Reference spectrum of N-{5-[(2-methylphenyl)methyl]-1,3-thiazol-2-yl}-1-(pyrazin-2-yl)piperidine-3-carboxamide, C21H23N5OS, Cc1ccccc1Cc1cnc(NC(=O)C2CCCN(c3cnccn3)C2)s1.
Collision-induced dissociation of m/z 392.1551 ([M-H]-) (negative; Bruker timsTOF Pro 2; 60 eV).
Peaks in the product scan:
# m/z (Th);int
93.046;0.235
94.041;0.124
97.995;0.568
118.042;0.045
120.057;1.000
176.053;0.029
176.081;0.027
176.086;0.024
230.106;0.606
